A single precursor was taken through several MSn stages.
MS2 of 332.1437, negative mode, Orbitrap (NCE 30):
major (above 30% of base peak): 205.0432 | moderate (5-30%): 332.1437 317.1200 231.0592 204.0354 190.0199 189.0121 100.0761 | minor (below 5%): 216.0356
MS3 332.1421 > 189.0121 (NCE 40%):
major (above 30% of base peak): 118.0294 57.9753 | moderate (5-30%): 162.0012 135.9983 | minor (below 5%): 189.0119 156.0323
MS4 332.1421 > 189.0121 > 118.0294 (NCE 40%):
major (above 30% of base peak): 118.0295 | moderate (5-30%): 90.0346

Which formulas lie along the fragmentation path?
C17H22N3O2S- -(C8H17NO)-> C9H5N2OS-
Give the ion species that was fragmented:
[M-H]-
Give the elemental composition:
C17H23N3O2S
Structure, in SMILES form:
COc1ccc(-c2cnc(SCCNC(=O)C(C)(C)C)[nH]2)cc1
